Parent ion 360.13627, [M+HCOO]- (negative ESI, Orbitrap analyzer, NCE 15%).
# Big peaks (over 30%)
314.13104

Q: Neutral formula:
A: C17H18FN3O2
Q: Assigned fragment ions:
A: 314.13104 C17H17FN3O2-
Q: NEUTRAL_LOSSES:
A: CH2O2 (formic acid from the adduct) to 314.13104
Q: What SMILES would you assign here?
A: C1CCC(NC(=O)c2cnc3ccc(F)cc3c2)(C(N)=O)CC1
